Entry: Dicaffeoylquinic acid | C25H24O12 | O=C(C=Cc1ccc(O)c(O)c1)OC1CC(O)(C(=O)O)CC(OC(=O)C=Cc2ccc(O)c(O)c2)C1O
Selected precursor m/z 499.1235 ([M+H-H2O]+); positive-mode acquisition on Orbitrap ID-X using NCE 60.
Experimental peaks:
[(89.0383,8) | (95.0487,4) | (107.0489,3) | (117.0332,9) | (135.0439,31) | (145.0283,27) | (163.0389,100)]
